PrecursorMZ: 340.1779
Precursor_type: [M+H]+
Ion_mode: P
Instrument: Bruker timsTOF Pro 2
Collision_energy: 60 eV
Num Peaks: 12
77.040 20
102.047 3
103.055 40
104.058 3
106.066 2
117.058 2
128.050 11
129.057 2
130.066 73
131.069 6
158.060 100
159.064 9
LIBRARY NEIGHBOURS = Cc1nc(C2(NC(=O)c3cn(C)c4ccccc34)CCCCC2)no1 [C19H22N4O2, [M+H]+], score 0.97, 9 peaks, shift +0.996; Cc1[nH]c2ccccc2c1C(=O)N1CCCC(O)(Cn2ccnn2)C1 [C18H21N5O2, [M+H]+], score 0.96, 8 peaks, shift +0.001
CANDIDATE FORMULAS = C17H26ClN3O2 (-2.2 ppm), C10H23ClFN9O (+2.4 ppm), C14H29NO6S (-2.8 ppm), C18H21N5O2 (+3.2 ppm), C11H26FN7S2 (+9.2 ppm); 31 CHNOPSFCl formulas within 10 ppm
FORMULA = C18H21N5O2
FRAGMENTS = 158.060 C10H8NO+, 130.066 C9H8N+, 128.050 C9H6N+, 77.040 C6H5+
DIAGNOSTIC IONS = 130.066 = indolylmethyl (quinolinium), 77.040 = phenyl
GROUPS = amide, methoxy, benzene ring, indole
SMILES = COCCn1nnc2c1CCN(C(=O)c1cn(C)c3ccccc13)C2
